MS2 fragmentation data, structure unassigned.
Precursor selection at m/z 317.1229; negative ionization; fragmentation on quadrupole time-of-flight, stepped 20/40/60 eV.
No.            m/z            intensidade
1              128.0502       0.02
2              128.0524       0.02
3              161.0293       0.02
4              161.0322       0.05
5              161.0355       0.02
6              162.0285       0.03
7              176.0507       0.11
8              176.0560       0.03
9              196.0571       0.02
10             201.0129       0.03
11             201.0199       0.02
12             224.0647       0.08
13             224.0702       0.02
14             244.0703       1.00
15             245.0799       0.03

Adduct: [M-H]-
Neutral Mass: 318.1304
Precursor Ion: C13H16F3N4O2-
Fragments: 244.0703 C10H9F3N3O-, 161.0322 C6H4F3N2-
Formula: C13H17F3N4O2
Rdbe: 6
Groups: amide; alcohol; piperidine; trifluoromethyl
Smiles: CNC(=O)CC1(O)CCCN(c2ccc(C(F)(F)F)nn2)C1
